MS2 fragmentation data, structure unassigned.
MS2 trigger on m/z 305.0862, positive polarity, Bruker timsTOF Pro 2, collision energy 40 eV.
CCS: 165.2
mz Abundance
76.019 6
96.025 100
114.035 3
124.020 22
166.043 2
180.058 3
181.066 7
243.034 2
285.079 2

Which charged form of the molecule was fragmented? [M+H]+
Mass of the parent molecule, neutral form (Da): 304.0779
Which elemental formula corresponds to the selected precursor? C16H15ClFN2O+
Key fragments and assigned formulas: 124.020 C6H3FNO+, 96.025 C5H3FN+
The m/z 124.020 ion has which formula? C6H3FNO+
The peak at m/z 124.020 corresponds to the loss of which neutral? C10H12ClN
Assigned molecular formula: C16H14ClFN2O
Unsaturation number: 10
Functional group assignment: amide; benzene ring; pyridine; aryl fluoride; aryl chloride
Tentative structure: O=C(c1ncccc1F)N1CCCCc2cc(Cl)ccc21
